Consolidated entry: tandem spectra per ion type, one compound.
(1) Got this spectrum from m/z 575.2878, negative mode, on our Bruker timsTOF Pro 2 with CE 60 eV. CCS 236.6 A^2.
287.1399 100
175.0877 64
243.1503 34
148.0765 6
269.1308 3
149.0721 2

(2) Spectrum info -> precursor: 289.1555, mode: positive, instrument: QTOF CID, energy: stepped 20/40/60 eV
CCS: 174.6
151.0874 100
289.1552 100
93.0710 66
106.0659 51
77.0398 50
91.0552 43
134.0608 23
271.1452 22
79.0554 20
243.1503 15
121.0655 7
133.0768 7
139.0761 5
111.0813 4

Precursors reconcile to 288.1475 from 575.2878 as [2M-H]-, 288.1482 from 289.1555 as [M+H]+.
Empirical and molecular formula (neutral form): C16H20N2O3. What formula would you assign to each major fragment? from the [2M-H]- precursor, 287.1399 C16H19N2O3-; 269.1308 C16H17N2O2-; 243.1503 C15H19N2O-; 175.0877 C10H11N2O-; 148.0765 C9H10NO-. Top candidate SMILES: C12CC(C(=O)O)CC1CC2NC(=O)c1cccc(CC)n1.
